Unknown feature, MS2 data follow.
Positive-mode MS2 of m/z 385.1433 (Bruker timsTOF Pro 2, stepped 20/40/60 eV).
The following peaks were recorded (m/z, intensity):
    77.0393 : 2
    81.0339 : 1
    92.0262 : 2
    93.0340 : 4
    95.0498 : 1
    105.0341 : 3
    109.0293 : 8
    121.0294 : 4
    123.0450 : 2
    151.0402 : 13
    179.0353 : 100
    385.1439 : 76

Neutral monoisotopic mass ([M+H]+): 385.1433 - 1.0073 = 384.1360 Da
128 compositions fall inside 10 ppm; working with C17H24N2O6S (+1.3 ppm; RDBE 7).
Annotated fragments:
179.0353 C9H7O4+, loss of C8H18N2O2S
151.0402 C8H7O3+, loss of C9H18N2O3S
121.0294 C7H5O2+, loss of C10H20N2O4S
105.0341 C7H5O+, loss of C10H20N2O5S; benzoyl
93.0340 C6H5O+, loss of C11H20N2O5S
Fragment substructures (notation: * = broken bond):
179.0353 *C(=O)c1cccc(OCC(=O)O)c1
151.0402 *c1cccc(OCC(=O)O)c1
121.0294 *Oc1cccc(C(*)=O)c1
93.0340 *Oc1cccc(*)c1
Identification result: 2-(3-{3-[(N-methylmethanesulfonamido)methyl]piperidine-1-carbonyl}phenoxy)acetic acid (C17H24N2O6S) with SMILES CN(CC1CCCN(C(=O)c2cccc(OCC(=O)O)c2)C1)S(C)(=O)=O.
